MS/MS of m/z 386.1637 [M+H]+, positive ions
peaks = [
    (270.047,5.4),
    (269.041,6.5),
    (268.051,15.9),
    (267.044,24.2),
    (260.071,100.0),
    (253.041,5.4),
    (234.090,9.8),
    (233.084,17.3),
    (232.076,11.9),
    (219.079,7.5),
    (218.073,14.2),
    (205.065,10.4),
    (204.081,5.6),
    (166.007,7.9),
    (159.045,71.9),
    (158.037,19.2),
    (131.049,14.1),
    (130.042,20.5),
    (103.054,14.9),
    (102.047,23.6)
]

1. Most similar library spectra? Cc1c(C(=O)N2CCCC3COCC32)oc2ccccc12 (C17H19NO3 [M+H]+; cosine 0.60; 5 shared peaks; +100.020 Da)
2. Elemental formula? C21H24ClN3O2
3. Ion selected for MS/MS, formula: C21H25ClN3O2+
4. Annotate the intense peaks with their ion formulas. 260.071 C17H10NO2+, 159.045 C10H7O2+, 102.047 C8H6+
5. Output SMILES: CN(C)Cc1ccc(NC(=O)c2oc3ccccc3c2CN(C)C)cc1Cl
6. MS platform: Bruker timsTOF Pro 2
7. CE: 60 eV
8. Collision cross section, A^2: 204.0
